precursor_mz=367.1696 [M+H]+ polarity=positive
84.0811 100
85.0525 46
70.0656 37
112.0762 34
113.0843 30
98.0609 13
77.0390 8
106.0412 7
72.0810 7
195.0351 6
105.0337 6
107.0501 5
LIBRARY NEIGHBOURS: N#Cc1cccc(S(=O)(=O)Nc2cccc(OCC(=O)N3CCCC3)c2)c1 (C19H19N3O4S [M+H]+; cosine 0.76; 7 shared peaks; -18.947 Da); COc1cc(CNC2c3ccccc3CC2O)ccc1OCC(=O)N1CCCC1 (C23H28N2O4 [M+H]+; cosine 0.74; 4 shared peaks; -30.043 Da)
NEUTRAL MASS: 366.1613
CANDIDATE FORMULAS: C11H26N8O2S2 (+0.8 ppm), C18H26N2O4S (+2.7 ppm), C10H25ClF2N6O4 (+8.0 ppm); 74 CHNOPSFCl formulas within 10 ppm
FORMULA: C18H26N2O4S
FRAGMENTS: 85.0525 C4H7NO+; 84.0811 C5H10N+; 70.0656 C4H8N+
DIAGNOSTIC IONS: 77.0390 = phenyl; 70.0656 = pyrrolinium (proline/pyrrolidine immonium)
RDBE: 7
SMILES: c1(S(=O)(=O)NC2CCCCC2)ccc(OCC(=O)N2CCCC2)cc1
INSTRUMENT: Bruker timsTOF Pro 2
COLLISION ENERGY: 60 eV
CCS: 203.3
